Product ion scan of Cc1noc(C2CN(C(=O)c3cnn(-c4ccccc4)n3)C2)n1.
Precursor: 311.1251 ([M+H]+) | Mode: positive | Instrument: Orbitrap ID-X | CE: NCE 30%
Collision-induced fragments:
peaks <- data.frame(mz = c(86.0965, 111.0549, 172.0504, 181.0372, 190.0608, 311.1224),
  intensity = c(7, 50, 100, 6, 47, 33),
  assignment = c(NA, "C5H7N2O+", "C9H6N3O+", NA, NA, NA))
